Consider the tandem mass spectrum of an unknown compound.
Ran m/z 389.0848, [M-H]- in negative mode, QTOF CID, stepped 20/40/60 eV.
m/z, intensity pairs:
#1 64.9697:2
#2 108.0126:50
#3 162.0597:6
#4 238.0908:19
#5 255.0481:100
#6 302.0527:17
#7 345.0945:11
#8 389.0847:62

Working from [M-H]-: M = 389.0848 + 1.0073 = 390.0921 Da.
Elemental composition C15H22N2O6S2 (+0.4 ppm, RDBE 6), picked from 183 formulas within 10 ppm.
Fragments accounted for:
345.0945 C14H21N2O4S2-, loss of carbon dioxide (CO2)
302.0527 C12H16NO4S2-, loss of C3H5NO2
255.0481 C7H15N2O4S2-, loss of C8H6O2
238.0908 C12H16NO2S-, loss of C3H5NO4S
108.0126 C2H6NO2S-, loss of C13H15NO4S
Substructure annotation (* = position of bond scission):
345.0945 *c1cccc(S(=O)(=O)N2CCCC(S(=O)(=O)N(C)C)C2)c1C
302.0527 *c1cccc(S(=O)(=O)N2CCCC(S(*)(=O)=O)C2)c1C
255.0481 *S(=O)(=O)N1CCCC(S(=O)(=O)N(C)C)C1
238.0908 *c1cccc(S(=O)(=O)N2CCCC(*)C2)c1C
Structure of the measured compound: 3-{[3-(dimethylsulfamoyl)piperidin-1-yl]sulfonyl}-2-methylbenzoic acid, C15H22N2O6S2, CN(C)S(=O)(=O)C1CCCN(S(=O)(=O)c2cccc(C(=O)O)c2C)C1.
